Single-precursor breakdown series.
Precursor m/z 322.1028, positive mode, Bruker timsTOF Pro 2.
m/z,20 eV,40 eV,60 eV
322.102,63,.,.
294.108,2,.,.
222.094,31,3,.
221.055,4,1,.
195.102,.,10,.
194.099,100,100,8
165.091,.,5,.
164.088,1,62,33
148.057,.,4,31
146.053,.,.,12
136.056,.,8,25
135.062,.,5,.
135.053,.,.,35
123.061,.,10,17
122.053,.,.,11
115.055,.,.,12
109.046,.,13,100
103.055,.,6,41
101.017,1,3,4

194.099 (C11H13FNO+) rules the low-energy spectrum, and 109.046 (C7H6F+) rules the high-energy one.
In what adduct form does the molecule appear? [M+H]+. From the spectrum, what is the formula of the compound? C15H16FN3O2S. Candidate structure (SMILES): c1ccc(C2CN(CC(=O)Nc3nccs3)CCO2)c(F)c1.
